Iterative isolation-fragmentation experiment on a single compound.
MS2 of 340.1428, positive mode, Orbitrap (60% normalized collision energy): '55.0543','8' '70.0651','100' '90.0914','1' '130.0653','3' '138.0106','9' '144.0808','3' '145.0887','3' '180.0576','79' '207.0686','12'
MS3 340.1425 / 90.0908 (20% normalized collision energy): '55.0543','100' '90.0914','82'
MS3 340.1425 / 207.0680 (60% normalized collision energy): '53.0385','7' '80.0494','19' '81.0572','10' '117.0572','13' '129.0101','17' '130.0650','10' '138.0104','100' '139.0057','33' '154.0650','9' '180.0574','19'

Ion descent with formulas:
C16H23ClN3O3+, minus C12H11ClN2O2 gives C4H12NO+
C16H23ClN3O3+, minus C5H11NO3 gives C11H12ClN2+
- What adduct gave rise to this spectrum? [M+H]+
- Which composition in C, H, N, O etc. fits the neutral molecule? C16H22ClN3O3
- What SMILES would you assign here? CCC(CO)NC(=O)NC1CCCN(c2ccccc2Cl)C1=O
